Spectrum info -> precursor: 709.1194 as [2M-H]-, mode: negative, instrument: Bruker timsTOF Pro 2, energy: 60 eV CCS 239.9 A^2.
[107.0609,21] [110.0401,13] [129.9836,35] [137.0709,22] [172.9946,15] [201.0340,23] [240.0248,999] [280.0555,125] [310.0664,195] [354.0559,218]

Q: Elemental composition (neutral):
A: C14H14FN3O5S
Q: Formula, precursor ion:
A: C28H27F2N6O10S2-
Q: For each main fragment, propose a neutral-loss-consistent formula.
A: 240.0248 C9H7FN3O2S-
Q: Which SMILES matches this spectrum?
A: O=C(O)c1cc(NS(=O)(=O)c2cnn(C3CCOC3)c2)ccc1F
Q: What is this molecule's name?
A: 2-fluoro-5-[1-(oxolan-3-yl)-1H-pyrazole-4-sulfonamido]benzoic acid
